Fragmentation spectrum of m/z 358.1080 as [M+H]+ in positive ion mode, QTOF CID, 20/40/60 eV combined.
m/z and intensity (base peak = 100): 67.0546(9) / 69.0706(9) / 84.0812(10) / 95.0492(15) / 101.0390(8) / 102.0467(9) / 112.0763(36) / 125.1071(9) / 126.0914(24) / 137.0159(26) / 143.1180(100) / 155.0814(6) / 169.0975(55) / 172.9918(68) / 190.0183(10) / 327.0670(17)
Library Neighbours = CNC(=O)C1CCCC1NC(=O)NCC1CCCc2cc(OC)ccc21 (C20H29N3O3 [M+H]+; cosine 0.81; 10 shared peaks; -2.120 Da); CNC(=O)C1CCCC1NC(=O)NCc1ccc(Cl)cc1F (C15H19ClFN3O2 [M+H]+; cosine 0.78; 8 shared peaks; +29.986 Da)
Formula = C16H21Cl2N3O2
Fragments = 327.0670 C15H17Cl2N2O2+, 172.9918 C8H7Cl2+, 169.0975 C8H13N2O2+, 143.1180 C7H15N2O+, 137.0159 C8H6Cl+, 126.0914 C7H12NO+, 112.0763 C6H10NO+, 95.0492 C6H7O+
Rdbe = 7
Smiles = CNC(=O)C1CCCC1NC(=O)NC(C)c1ccc(Cl)cc1Cl
Name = 2-({[(1R)-1-(2,4-dichlorophenyl)ethyl]carbamoyl}amino)-N-methylcyclopentane-1-carboxamide
